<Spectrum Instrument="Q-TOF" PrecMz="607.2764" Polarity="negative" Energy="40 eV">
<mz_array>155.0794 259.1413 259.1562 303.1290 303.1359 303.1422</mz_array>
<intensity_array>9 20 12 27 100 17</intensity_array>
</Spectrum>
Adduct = [2M-H]-
Formula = C16H20N2O4
Fragments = 303.1359 C16H19N2O4-
Rdbe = 8
